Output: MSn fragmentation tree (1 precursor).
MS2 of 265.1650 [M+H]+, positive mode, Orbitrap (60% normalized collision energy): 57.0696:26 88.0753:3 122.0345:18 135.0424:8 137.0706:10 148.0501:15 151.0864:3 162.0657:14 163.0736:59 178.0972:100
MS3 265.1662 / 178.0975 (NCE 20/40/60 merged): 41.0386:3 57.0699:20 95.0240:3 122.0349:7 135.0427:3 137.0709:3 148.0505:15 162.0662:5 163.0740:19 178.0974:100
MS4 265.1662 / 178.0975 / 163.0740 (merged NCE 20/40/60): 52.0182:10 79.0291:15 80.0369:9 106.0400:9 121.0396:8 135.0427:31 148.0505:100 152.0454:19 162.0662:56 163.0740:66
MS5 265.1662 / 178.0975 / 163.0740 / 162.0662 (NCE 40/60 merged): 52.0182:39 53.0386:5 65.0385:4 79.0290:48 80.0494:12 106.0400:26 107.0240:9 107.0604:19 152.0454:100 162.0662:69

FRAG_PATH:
C13H21N4O2+, minus C4H9NO gives C9H12N3O+, minus CH3 gives C8H9N3O+, minus H gives C8H8N3O+
{"formula": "C13H20N4O2", "smiles": "C1CN(C(=O)Nc2cnc(C(C)(C)C)nc2)CCO1", "name": "N-(2-tert-butylpyrimidin-5-yl)morpholine-4-carboxamide"}
